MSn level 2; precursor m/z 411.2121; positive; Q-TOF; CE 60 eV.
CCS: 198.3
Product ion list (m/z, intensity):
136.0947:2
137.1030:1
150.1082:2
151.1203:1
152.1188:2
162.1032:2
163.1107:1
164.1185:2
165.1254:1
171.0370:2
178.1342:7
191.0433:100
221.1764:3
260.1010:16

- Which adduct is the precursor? [M+H]+
- Anyone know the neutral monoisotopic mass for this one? 410.2042
- Formula, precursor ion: C19H26F3N6O+
- What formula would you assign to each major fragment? 260.1010 C11H13F3N3O+, 221.1764 C12H21N4+, 191.0433 C7H6F3N2O+, 178.1342 C10H16N3+
- Formula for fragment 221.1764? C12H21N4+
- Loss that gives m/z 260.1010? C8H13N3
- So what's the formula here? C19H25F3N6O
- What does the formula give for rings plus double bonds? 9
- Structural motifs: amide; aniline nitrogen; piperazine; pyrazole; pyrimidine; trifluoromethyl
- Report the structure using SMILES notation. Cc1cc(N2CCN(C(=O)c3cn(CC(F)(F)F)nc3C)CC2)nc(C(C)C)n1
